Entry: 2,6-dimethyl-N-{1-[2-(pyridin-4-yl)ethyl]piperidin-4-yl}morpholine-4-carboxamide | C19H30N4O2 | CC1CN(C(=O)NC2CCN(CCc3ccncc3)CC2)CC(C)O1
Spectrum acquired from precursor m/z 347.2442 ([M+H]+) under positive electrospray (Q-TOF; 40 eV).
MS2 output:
254.1862 8
232.1447 35
211.1446 46
142.0867 100
139.0869 21
116.1071 10
106.0653 8
84.0444 15
CCS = 184.3
